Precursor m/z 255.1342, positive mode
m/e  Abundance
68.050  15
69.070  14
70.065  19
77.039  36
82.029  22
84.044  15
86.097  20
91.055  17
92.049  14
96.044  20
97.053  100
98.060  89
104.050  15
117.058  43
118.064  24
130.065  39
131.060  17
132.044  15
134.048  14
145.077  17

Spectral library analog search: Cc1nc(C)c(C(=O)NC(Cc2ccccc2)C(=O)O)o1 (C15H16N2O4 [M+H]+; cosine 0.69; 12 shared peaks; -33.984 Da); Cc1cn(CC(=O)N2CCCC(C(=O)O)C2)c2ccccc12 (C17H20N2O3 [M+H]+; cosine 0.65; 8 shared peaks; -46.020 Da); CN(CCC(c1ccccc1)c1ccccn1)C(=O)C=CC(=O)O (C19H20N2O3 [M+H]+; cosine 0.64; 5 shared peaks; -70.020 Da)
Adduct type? [M+H]+
Which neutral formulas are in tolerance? C12H18N2O4 (+1.0 ppm), C13H14N6 (-4.2 ppm), C11H23ClO4 (-6.2 ppm), C12H21ClF2O (+8.0 ppm), C11H21F2O2P (+8.7 ppm); 15 CHNOPSFCl formulas within 10 ppm
Deduce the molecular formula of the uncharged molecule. C12H18N2O4
Formula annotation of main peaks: 98.060 C5H8NO+; 97.053 C5H7NO+; 77.039 C6H5+
Which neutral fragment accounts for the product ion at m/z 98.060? C7H11NO3
SMILES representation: Cc1nc(C)c(C(=O)NC(C(=O)O)C(C)(C)C)o1
Name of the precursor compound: 2-[(2,4-dimethyl-1,3-oxazol-5-yl)formamido]-3,3-dimethylbutanoic acid
Instrument: Bruker timsTOF Pro 2
CE: 60 eV
Collision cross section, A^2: 165.6
